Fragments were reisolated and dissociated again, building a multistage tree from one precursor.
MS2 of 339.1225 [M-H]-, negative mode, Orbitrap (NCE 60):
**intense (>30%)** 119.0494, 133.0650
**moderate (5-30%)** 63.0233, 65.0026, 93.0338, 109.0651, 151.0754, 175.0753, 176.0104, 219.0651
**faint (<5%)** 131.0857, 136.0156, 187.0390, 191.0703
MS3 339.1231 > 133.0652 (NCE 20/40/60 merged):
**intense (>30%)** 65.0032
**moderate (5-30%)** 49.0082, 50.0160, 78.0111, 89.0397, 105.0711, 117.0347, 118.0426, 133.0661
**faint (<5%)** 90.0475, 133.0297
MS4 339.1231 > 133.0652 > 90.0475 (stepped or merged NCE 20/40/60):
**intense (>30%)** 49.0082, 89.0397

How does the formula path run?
C20H19O5- -(C11H10O4)-> C9H9O- -(C2H3O)-> C7H6-
Question: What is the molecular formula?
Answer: C20H20O5
Question: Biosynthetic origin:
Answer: Shikimates and Phenylpropanoids > Flavonoids
Question: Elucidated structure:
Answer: C(C)(C)=CCc1c(O)cc(O)c2c1OC(c1ccc(O)cc1)CC2=O
Question: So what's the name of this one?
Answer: 8-Prenylnaringenin
